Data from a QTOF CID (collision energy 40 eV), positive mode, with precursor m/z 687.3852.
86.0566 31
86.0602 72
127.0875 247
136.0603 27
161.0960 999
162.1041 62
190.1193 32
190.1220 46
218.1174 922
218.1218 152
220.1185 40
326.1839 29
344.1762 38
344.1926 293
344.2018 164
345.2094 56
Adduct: [2M+H]+
Formula: C19H25N3O3
Fragments: 218.1174 C13H16NO2+, 190.1220 C12H16NO+, 161.0960 C11H13O+, 127.0875 C6H11N2O+
Smiles: Cc1noc(C)c1N(C)C(=O)CNC(=O)c1ccc(C(C)(C)C)cc1
Name: 2-[(4-tert-butylphenyl)formamido]-N-(3,5-dimethyl-1,2-oxazol-4-yl)-N-methylacetamide
